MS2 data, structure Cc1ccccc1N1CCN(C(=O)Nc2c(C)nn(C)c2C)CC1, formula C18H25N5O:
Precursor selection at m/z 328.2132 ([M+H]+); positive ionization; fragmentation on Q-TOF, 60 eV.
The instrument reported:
+++ [30-100%]: 152.083 [C7H10N3O+] / 83.061 [C4H7N2+] | ++ [5-30%]: 137.059 [C6H7N3O+] / 136.052 [C6H6N3O+] / 134.097 [C9H12N+] / 124.089 [C6H10N3+] / 121.040 [C6H5N2O+] / 119.074 [C8H9N+] / 111.056 [C5H7N2O+] / 110.085 [C6H10N2+] / 109.077 [C6H9N2+] / 107.061 [C6H7N2+] / 95.061 [C5H7N2+] / 82.066 [C5H8N+] | + [0-5%]: 135.056 [C7H7N2O+] / 125.071 / 122.037 / 118.066 [C8H8N+] / 109.064 / 80.050 [C5H6N+]
